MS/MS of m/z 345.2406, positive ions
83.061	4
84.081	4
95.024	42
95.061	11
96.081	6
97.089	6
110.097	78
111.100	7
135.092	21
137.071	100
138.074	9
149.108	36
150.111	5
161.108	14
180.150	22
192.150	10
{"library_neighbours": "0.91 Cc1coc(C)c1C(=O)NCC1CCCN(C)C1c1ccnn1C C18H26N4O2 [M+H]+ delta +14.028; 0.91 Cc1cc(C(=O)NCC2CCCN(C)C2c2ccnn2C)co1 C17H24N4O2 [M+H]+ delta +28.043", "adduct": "[M+H]+", "formula": "C18H28N6O", "fragments": "137.071 C7H9N2O+; 110.097 C7H12N+; 95.024 C4H3N2O+", "diagnostic_ions": "84.081 = tetrahydropyridinium (piperidine type)", "rdbe": "8", "smiles": "CC(C)n1ccc(C(=O)NCC2CCCN(C)C2c2ccnn2C)n1", "instrument": "Bruker timsTOF Pro 2", "collision_energy": "40 eV", "ccs": "184.6"}
